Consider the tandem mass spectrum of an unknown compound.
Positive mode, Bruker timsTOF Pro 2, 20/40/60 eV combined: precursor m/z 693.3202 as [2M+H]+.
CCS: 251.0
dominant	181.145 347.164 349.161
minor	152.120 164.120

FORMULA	C18H23ClN4O
SMILES	CCn1cnnc1C1CCCN(C(=O)CCc2cccc(Cl)c2)C1
